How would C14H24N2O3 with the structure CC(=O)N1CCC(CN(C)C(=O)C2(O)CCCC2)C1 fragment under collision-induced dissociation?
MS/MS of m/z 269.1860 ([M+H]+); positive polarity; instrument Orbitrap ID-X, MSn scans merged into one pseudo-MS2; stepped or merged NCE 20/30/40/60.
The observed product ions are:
44.049:228[C2H6N+] 55.054:154[C4H7+] 56.049:134[C3H6N+] 67.054:205[C5H7+] 82.065:87[C5H8N+] 84.081:479[C5H10N+] 85.065:75[C5H9O+] 95.049:177[C6H7O+] 115.123:121[C6H15N2+] 157.133:999[C8H17N2O+] 251.175:126[C14H23N2O2+] 269.186:122[C14H25N2O3+]
